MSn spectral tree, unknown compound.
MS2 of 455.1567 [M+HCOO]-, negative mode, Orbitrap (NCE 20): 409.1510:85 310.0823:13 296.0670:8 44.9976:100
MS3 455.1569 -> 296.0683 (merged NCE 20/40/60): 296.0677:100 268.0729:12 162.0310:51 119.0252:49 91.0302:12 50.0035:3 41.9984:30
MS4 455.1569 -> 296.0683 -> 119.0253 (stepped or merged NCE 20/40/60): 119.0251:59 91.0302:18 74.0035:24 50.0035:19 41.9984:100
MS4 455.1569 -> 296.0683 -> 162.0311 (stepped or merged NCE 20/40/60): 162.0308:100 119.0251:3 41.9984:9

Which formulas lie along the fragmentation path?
C22H23N4O7- -(C7H13NO3)-> C15H10N3O4- -(C8H6O2)-> C7H4N3O2-
What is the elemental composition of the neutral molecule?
C21H22N4O5
Q: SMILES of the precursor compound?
CC(C)(C)NC(=O)Cn1c(=O)n(Cc2ccc3c(c2)OCO3)c(=O)c2ncccc21
